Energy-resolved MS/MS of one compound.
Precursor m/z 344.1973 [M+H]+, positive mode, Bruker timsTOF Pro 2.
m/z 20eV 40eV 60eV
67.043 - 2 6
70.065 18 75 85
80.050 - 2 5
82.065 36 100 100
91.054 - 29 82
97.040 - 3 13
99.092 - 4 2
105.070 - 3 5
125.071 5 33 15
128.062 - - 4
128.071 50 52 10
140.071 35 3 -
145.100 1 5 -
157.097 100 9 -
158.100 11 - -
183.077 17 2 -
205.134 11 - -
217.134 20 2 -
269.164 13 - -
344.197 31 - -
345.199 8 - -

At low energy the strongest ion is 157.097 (C7H13N2O2+), but at high energy 82.065 (C5H8N+) outgrows it.
Fragments	269.164 C17H21N2O+, 217.134 C13H17N2O+, 205.134 C12H17N2O+, 183.077 C8H11N2O3+, 157.097 C7H13N2O2+, 140.071 C7H10NO2+, 128.071 C6H10NO2+, 125.071 C6H9N2O+
Formula	C19H25N3O3
Smiles	c1cccc(C2CC(CNC(=O)N3CCC4(CC3)NC(=O)CO4)C2)c1
